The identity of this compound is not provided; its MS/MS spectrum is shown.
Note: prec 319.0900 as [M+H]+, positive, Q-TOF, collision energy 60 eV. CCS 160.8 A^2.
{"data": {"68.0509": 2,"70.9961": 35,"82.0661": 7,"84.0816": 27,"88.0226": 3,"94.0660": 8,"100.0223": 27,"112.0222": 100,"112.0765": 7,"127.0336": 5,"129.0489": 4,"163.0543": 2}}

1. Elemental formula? C11H18N4O3S2
2. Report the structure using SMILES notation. O=S(N)(=O)N1CCC(C(=O)NCc2cnc(C)s2)CC1
